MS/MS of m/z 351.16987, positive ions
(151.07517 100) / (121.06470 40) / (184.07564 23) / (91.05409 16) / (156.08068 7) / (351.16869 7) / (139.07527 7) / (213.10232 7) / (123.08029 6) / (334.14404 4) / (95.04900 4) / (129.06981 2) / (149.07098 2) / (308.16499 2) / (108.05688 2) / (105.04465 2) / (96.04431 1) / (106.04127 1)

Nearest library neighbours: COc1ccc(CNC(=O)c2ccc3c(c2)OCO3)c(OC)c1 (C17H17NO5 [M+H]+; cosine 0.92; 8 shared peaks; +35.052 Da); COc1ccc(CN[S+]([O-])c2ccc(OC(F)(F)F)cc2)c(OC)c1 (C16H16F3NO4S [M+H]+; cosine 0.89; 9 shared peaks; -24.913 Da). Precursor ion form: [M+H]+. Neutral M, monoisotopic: 350.1630. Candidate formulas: C13H26N4O5S (+0.6 ppm), C21H22N2O3 (-1.3 ppm), C14H28ClN4O2P (-3.6 ppm); 29 CHNOPSFCl formulas within 5 ppm. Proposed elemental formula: C21H22N2O3. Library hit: N-[(2,5-DIMETHOXYPHENYL)METHYL]-1-METHYL-4-PHENYL-1H-PYRROLE-2-CARBOXAMIDE. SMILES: COc1ccc(OC)c(CNC(=O)c2cc(-c3ccccc3)cn2C)c1. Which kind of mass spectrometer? Orbitrap ID-X. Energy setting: merged NCE 15/20/60.
